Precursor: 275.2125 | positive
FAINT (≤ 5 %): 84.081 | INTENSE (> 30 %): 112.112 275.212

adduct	[M+H]+
formula	C17H26N2O
fragments	112.112 C7H14N+
groups	amide, tertiary amine, benzene ring, piperidine
name	1-ethyl-N-[(2-ethylphenyl)methyl]piperidine-2-carboxamide
smiles	C1CCCN(CC)C1C(=O)NCc1ccccc1CC
instrument	Bruker timsTOF Pro 2
collision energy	20 eV
ccs	170.9
